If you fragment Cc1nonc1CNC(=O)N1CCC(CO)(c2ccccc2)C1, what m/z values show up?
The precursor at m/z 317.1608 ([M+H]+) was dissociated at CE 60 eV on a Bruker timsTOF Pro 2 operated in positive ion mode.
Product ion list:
91.0545	100
103.0545	3
115.0547	15
127.0545	9
128.0627	47
129.0701	7
130.0659	3
141.0697	3
Ion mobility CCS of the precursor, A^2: 175.7
